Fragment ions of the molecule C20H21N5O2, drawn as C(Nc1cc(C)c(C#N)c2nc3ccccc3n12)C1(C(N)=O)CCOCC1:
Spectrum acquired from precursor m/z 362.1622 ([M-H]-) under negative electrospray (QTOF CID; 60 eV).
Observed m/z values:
          m/z    Intensität     Zuordnung
     233.0837           100      C14H9N4-
     156.0566            95
     206.0719            44      C13H8N3-
      98.0611            26       C5H8NO-
     126.0548            25      C6H8NO2-
     221.0831            24      C13H9N4-
     108.0451            24       C6H6NO-
     110.0610            20       C6H8NO-
     128.0712            18     C6H10NO2-
     193.0642            18
     180.0554            10
     235.1010             8     C14H11N4-
